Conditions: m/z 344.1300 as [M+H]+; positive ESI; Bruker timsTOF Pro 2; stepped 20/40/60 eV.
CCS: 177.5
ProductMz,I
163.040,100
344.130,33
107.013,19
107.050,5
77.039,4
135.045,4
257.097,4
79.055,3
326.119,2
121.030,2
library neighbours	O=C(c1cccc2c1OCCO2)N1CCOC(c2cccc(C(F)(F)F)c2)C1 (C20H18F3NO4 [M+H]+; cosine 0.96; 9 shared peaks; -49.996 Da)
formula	C19H18FNO4
fragments	79.055 C6H7+, 77.039 C6H5+
diagnostic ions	77.039 = phenyl
rdbe	11
smiles	O=C(c1cccc2c1OCCO2)N1CCOC(c2cccc(F)c2)C1
name	4-(2,3-dihydro-1,4-benzodioxine-5-carbonyl)-2-(3-fluorophenyl)morpholine
